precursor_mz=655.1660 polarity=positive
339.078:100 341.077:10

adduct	[2M+Na]+
formula	C16H16N2O3S
instrument	Bruker timsTOF Pro 2
collision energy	20/40/60 eV combined
ccs	226.0
